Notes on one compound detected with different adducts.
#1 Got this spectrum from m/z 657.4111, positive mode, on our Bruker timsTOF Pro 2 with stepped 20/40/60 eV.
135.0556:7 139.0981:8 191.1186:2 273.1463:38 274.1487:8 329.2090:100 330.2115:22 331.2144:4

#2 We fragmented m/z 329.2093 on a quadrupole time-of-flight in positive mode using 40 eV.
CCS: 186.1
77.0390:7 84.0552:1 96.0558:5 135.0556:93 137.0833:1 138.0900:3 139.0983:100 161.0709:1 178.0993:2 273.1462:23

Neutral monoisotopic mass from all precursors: 328.2019 from 657.4111 as [2M+H]+, 328.2020 from 329.2093 as [M+H]+.
Molecular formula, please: C17H24N6O. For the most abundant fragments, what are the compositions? from the [M+H]+ precursor, 273.1462 C13H17N6O+, 139.0983 C6H11N4+, 135.0556 C7H7N2O+, 96.0558 C4H6N3+. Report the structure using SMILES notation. Cc1nnc2n1CCN(C(=O)c1cc(C3CC3)nn1C(C)(C)C)C2. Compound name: 1-tert-butyl-3-cyclopropyl-5-{3-methyl-5H,6H,7H,8H-[1,2,4]triazolo[4,3-a]pyrazine-7-carbonyl}-1H-pyrazole.
